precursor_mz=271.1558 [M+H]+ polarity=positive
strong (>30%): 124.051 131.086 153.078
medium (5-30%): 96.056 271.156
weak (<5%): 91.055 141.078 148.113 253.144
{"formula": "C15H18N4O", "diagnostic_ions": "91.055 = benzyl/tropylium", "groups": "amide; benzene ring", "smiles": "Cc1n[nH]c(CC(=O)N2CC(C)C2c2ccccc2)n1", "instrument": "Bruker timsTOF Pro 2", "collision_energy": "20 eV", "ccs": "166.5"}
